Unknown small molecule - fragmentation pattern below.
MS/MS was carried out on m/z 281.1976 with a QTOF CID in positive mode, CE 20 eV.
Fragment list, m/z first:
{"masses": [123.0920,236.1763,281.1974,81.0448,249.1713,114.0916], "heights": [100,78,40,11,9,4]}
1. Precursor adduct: [M+H]+
2. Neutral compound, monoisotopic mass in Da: 280.1899
3. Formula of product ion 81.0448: C4H5N2+
4. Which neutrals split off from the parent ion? CH3NO (formamide (or NH3 + CO)) to 236.1763
5. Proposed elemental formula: C14H24N4O2
6. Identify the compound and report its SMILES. COCC1(C(N)=O)CCCN1Cc1ccn(C(C)C)n1
